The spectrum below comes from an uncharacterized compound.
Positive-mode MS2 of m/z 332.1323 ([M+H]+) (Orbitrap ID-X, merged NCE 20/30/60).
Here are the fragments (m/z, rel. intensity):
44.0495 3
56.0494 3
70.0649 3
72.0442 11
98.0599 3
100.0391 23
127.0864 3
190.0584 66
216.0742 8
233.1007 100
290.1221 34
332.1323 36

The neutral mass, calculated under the [M+H]+ assumption, is 332.1323 - 1.0073 = 331.1250 Da.
Mass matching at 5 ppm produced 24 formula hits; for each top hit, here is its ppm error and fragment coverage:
C13H16F3N5O2 -1.8 ppm, 100%
C10H17N7O6 +3.0 ppm, 100%
C8H22FN7O2S2 -3.1 ppm, 100%
Equal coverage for C13H16F3N5O2 and C10H17N7O6 in the MS/MS; the formula we report is C13H16F3N5O2 (-1.8 ppm, RDBE 7).
Reading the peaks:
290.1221 C11H15F3N5O+, loss of ketene (C2H2O)
233.1007 C9H12F3N4+, loss of C4H5NO2
216.0742 C9H9F3N3+, loss of C4H8N2O2
190.0584 C7H7F3N3+, loss of C6H10N2O2
100.0391 C4H6NO2+, loss of C9H11F3N4
98.0599 C5H8NO+, loss of C8H9F3N4O
72.0442 C3H6NO+, loss of C10H11F3N4O
Observed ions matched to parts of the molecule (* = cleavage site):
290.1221 *NCC(=O)N1CCN(c2cc(C(F)(F)F)ncn2)CC1
233.1007 *N1CCN(c2cc(C(F)(F)F)ncn2)CC1
216.0742 *CCN(CC*)c1cc(C(F)(F)F)ncn1
100.0391 *C(=O)CNC(C)=O
Output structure CC(=O)NCC(=O)N1CCN(c2cc(C(F)(F)F)ncn2)CC1, formula C13H16F3N5O2.
